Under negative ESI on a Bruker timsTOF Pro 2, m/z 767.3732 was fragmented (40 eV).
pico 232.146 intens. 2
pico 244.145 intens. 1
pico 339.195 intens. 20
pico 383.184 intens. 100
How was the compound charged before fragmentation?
[2M-H]-
Elemental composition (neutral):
C19H24N6O3
Which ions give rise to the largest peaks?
383.184 C19H23N6O3-; 339.195 C18H23N6O-
What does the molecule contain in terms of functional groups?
carboxylic acid, amide, piperidine, pyrazole
Structure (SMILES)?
C1CCCC1C(=O)Nc1c[nH]nc1C1CCCN(c2cnc(C(=O)O)cn2)C1
